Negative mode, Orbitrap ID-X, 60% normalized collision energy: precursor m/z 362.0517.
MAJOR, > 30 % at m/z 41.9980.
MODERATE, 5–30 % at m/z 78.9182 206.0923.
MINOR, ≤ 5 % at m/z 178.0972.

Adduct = [M-H]-
Formula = C16H18BrN3O2
Precursor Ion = C16H17BrN3O2-
Fragments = 41.9980 CNO-
Smiles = CC(C)CN1CC2=C(C1=O)C(c1ccc(Br)cc1)NC(=O)N2
